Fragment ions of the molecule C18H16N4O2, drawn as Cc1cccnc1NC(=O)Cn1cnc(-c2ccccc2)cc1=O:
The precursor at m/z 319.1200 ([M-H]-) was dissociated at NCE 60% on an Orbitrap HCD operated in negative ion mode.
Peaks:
41.9980 66 "CNO-"
142.0654 9
143.0608 8 "C9H7N2-"
171.0554 100 "C10H7N2O-"
185.0708 15 "C11H9N2O-"
